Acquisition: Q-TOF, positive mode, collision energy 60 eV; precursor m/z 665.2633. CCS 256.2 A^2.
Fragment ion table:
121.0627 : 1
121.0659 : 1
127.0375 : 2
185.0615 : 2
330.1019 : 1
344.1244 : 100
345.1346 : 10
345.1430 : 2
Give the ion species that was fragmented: [2M+Na]+. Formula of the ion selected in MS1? C40H38N2NaO6+. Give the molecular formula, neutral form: C20H19NO3. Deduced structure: COc1ccc2cc(C(=O)NCc3ccccc3OC)ccc2c1.
